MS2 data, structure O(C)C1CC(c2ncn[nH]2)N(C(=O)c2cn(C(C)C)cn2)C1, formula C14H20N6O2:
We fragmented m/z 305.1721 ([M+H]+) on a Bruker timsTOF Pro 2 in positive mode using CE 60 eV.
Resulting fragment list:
95.024(100) [C4H3N2O+]; 109.029(6) [C6H5O2+]; 68.013(6); 137.071(4) [C7H9N2O+]; 67.029(3) [C3H3N2+]
Ion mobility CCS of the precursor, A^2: 172.4
